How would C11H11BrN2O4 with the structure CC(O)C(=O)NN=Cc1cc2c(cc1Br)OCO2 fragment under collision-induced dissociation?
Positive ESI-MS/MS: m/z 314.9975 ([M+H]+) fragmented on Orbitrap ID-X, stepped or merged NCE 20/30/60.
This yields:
+++ (over 30%): 225.9501 [C8H5BrNO2+] / 268.9924 [C10H10BrN2O2+] | ++ (5 to 30%): 175.0504 [C9H7N2O2+] / 189.0660 [C10H9N2O2+] / 218.0689 [C11H10N2O3+] / 226.9580 [C8H6BrNO2+] / 242.9765 [C8H8BrN2O2+] / 296.9873 [C11H10BrN2O3+] / 314.9979 [C11H12BrN2O4+] | + (up to 5%): 72.0445 [C3H6NO+] / 142.9488 [C5H4Br+] / 148.0390 [C8H6NO2+]
